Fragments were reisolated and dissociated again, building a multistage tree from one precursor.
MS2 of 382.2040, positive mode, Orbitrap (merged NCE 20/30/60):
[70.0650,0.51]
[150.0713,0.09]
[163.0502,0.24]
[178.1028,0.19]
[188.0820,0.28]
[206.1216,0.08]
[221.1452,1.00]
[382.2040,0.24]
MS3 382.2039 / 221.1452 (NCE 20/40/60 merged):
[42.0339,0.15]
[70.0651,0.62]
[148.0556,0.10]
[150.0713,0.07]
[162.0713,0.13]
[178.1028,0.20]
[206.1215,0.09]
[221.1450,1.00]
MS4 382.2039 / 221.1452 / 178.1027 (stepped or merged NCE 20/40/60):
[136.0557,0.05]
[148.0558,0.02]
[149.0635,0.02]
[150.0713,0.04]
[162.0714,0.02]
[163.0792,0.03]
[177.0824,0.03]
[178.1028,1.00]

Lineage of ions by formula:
C21H25FN5O+, minus C8H7N3O gives C13H18FN2+, minus C2H5N gives C11H13FN+
Question: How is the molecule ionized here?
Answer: [M+H]+
Question: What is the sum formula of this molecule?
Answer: C21H24FN5O
Question: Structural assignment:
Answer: CC(NC(=O)c1cn2ccccc2n1)c1cc(F)ccc1N1CCN(C)CC1
